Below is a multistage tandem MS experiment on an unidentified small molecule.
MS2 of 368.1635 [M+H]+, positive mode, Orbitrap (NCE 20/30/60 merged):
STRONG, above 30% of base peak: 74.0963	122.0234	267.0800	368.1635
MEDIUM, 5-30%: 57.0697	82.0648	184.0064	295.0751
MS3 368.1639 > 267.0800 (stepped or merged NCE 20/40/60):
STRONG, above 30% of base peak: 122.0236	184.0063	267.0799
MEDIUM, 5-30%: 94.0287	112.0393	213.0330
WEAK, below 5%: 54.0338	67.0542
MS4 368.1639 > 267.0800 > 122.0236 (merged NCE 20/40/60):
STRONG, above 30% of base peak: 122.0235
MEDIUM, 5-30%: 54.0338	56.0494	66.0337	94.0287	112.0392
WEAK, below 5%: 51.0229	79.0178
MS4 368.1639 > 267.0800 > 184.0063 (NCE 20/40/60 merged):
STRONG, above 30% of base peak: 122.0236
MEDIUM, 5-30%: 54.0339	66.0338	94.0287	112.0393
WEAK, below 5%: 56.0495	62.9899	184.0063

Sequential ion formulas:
C17H26N3O4S+ -(C5H11NO)-> C12H15N2O3S+ -(C5H9N)-> C7H6NO3S+
Formula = C17H25N3O4S
Smiles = C1CC(C(=O)NCC(C)C)CCN1C(=O)c1ccc(S(C)(=O)=O)nc1
